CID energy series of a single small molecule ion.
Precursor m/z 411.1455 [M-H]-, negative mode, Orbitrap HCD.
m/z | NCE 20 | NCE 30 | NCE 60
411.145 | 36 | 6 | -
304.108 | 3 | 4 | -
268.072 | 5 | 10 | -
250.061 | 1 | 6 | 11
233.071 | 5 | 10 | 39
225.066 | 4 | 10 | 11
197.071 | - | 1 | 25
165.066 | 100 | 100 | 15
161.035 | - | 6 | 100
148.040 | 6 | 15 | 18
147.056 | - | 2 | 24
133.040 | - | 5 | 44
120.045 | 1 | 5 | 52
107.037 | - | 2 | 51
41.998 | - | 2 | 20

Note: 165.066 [C8H9N2O2-] is the top peak at low CE, replaced by 161.035 [C8H5N2O2-] once the energy is high.
1. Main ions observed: 268.072 C14H10N3O3-, 250.061 C14H8N3O2-, 225.066 C13H9N2O2-, 197.071 C12H9N2O-, 165.066 C8H9N2O2-, 161.035 C8H5N2O2-, 148.040 C8H6NO2-, 147.056 C8H7N2O-
2. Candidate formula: C24H20N4O3
3. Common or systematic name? N-[2-(1H-indol-3-yl)ethyl]-2-(5-oxopyrido[2,3-b][1,5]benzoxazepin-6(5H)-yl)acetamide
4. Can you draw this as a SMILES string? O=C(CN1C(=O)c2cccnc2Oc2ccccc21)NCCc1c[nH]c2ccccc12
